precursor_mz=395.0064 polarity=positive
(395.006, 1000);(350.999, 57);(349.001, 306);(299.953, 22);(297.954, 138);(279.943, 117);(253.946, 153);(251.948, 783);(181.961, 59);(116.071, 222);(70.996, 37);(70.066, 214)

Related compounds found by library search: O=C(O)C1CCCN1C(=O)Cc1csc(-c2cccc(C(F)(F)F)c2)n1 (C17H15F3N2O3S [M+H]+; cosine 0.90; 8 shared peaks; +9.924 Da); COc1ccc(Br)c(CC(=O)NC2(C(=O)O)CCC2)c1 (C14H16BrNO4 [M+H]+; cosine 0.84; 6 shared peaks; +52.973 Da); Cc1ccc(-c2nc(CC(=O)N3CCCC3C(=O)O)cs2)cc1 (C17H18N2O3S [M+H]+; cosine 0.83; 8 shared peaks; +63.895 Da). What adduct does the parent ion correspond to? [M+H]+. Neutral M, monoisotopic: 393.9987. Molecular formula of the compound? C16H15BrN2O3S. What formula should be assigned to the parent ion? C16H16BrN2O3S+. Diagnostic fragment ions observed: 70.066 = pyrrolinium (proline/pyrrolidine immonium). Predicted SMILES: O=C(O)C1CCCN1C(=O)Cc1csc(-c2cccc(Br)c2)n1. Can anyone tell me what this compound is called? 1-{2-[2-(3-bromophenyl)-1,3-thiazol-4-yl]acetyl}pyrrolidine-2-carboxylic acid. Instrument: Bruker timsTOF Pro 2. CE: 20/40/60 eV combined. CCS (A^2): 181.6.
